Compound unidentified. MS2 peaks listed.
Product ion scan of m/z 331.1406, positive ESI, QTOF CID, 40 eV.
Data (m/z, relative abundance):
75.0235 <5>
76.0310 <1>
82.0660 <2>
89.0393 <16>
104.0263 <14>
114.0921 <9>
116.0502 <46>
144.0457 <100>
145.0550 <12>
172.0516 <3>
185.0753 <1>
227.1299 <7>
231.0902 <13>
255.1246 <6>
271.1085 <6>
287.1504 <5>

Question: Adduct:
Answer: [M+H]+
Question: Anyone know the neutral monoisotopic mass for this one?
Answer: 330.1328
Question: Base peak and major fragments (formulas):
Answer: 287.1504 C15H19N4O2+; 255.1246 C14H15N4O+; 227.1299 C13H15N4+; 145.0550 C9H7NO+; 144.0457 C9H6NO+; 116.0502 C8H6N+; 114.0921 C6H12NO+; 89.0393 C7H5+
Question: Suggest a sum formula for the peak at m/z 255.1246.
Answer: C14H15N4O+
Question: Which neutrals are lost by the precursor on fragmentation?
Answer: CO2 (carbon dioxide) to 287.1504
Question: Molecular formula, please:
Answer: C16H18N4O4
Question: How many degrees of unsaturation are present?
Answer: 10
Question: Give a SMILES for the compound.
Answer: COCC1(C(=O)O)CCCN1C(=O)c1ccc(-n2ccnn2)cc1
